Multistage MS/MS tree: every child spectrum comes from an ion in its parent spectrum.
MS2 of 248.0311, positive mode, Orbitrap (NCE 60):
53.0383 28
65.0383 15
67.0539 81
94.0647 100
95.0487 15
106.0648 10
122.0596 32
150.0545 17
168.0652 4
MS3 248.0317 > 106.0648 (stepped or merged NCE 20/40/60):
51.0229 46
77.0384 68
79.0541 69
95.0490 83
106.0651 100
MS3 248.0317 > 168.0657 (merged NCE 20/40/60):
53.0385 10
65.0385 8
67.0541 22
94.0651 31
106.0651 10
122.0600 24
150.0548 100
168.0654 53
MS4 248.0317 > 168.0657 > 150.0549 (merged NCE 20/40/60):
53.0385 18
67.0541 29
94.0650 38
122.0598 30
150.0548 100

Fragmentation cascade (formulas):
C8H11NO6P+ -(CH3O6P)-> C7H8N+
C8H11NO6P+ -(HO3P)-> C8H10NO3+ -(H2O)-> C8H8NO2+
ADDUCT: [M+H]+
FORMULA: C8H10NO6P
NP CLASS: Alkaloids; Nicotinic acid alkaloids; Pyridine alkaloids
SMILES: Cc1ncc(COP(=O)(O)O)c(C=O)c1O
NAME: pyridoxal phosphate
REPORTED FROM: Homo sapiens, Escherichia coli
